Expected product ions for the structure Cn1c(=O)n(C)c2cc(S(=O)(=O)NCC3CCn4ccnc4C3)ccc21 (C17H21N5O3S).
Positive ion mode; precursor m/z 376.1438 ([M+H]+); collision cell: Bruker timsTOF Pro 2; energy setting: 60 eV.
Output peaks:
peakList:
- [121.0762, 100, "C7H9N2+"]
- [161.0714, 85, "C9H9N2O+"]
- [133.0763, 38, "C8H9N2+"]
- [177.0661, 27]
- [92.0495, 25, "C6H6N+"]
- [149.0714, 20, "C8H9N2O+"]
- [118.0529, 18, "C7H6N2+"]
- [83.0602, 8, "C4H7N2+"]
- [107.0604, 6, "C6H7N2+"]
- [106.0526, 5, "C6H6N2+"]
- [135.0914, 5, "C8H11N2+"]
- [106.0654, 4, "C7H8N+"]
- [81.0449, 4, "C4H5N2+"]
- [123.0894, 4]
- [209.0384, 4]
- [132.0684, 3, "C8H8N2+"]
- [82.0527, 2, "C4H6N2+"]
Ion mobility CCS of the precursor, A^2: 189.9
